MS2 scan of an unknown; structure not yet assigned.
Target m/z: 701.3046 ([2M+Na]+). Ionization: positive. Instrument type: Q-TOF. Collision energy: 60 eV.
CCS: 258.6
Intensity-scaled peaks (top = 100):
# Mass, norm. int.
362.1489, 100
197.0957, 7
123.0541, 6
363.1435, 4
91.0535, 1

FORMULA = C19H21N3O3
GROUPS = lactam; methoxy; urea; benzene ring; piperazine
SMILES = C(NC(=O)N1CCNC(=O)C1)(c1ccccc1)c1ccccc1OC
